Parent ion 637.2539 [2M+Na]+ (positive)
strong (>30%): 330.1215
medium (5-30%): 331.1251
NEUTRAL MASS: 307.1321
FORMULA: C18H17N3O2
INSTRUMENT: Bruker timsTOF Pro 2
COLLISION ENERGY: stepped 20/40/60 eV
CCS: 255.2
